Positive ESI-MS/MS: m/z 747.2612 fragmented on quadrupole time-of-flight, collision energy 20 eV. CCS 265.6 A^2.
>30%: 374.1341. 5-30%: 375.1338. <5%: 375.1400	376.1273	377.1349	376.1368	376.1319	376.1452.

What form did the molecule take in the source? [2M+H]+
Calc. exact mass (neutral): 373.1260
Suggest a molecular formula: C19H20FN3O2S
